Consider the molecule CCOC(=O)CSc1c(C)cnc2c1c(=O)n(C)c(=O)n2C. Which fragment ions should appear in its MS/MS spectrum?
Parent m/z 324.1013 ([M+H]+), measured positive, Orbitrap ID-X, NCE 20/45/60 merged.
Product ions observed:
153.048:7 179.027:4 191.069:7 222.034:4 222.087:3 223.059:3 236.049:22 237.057:100 250.065:13 278.060:3 296.070:4 324.101:88
